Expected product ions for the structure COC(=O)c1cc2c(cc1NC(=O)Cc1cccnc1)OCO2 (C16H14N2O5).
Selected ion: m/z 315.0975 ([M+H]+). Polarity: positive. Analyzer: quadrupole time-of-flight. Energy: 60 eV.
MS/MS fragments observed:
(78.0347 7) (C5H4N+); (92.0504 100) (C6H6N+); (106.0295 28) (C6H4NO+); (109.0292 8); (120.0453 68) (C7H6NO+); (134.0248 23) (C7H4NO2+); (136.0402 75) (C7H6NO2+); (164.0350 38) (C8H6NO3+); (179.0611 11) (C12H7N2+); (190.0146 30) (C9H4NO4+)
